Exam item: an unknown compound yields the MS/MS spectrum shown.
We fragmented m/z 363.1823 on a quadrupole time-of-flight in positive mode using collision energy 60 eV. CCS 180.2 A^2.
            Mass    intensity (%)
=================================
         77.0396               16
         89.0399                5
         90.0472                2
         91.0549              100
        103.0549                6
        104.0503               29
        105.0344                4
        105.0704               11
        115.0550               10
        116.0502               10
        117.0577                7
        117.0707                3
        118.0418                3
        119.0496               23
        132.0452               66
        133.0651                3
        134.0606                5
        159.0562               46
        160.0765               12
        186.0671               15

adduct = [M+H]+
neutral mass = 362.1743
precursor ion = C21H23N4O2+
fragments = 132.0452 C8H6NO+, 119.0496 C8H7O+, 104.0503 C7H6N+, 91.0549 C7H7+, 77.0396 C6H5+
diagnostic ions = 91.0549 = benzyl/tropylium, 77.0396 = phenyl
formula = C21H22N4O2
smiles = CC1(c2ccccc2)CN(C(=O)c2ccccc2Cn2cncn2)CCO1
